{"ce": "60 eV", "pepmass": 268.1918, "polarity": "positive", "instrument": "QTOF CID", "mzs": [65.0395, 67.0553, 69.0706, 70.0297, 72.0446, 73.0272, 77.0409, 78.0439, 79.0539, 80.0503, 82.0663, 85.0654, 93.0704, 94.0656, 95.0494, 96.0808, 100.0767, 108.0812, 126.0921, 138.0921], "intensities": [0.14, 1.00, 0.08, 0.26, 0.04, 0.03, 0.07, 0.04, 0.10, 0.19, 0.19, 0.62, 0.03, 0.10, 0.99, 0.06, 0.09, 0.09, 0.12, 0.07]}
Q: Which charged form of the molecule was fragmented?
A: [M+H]+
Q: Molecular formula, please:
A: C15H25NO3
Q: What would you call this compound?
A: 8-(1-ethoxycyclopentanecarbonyl)-5-oxa-8-azaspiro[2.6]nonane
Q: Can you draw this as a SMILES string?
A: CCOC1(C(=O)N2CCOCC3(CC3)C2)CCCC1
